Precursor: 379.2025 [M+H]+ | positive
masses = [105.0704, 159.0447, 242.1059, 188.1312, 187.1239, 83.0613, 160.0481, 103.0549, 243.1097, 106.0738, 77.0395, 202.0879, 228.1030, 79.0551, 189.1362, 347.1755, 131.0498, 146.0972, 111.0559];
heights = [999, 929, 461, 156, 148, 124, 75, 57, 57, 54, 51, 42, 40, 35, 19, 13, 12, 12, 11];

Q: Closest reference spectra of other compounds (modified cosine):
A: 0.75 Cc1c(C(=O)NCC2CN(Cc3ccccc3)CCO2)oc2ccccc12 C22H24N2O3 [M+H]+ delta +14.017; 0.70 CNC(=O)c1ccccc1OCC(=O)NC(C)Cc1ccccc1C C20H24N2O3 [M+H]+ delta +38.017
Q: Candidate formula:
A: C23H26N2O3
Q: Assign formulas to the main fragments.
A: 242.1059 C14H14N2O2+, 159.0447 C10H7O2+, 105.0704 C8H9+
Q: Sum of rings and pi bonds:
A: 12
Q: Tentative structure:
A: c1ccc2c(COC)c(C(=O)N3CCN(Cc4cccc(C)c4)CC3)oc2c1
Q: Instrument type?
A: Bruker timsTOF Pro 2
Q: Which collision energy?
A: 40 eV
Q: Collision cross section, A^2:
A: 195.9
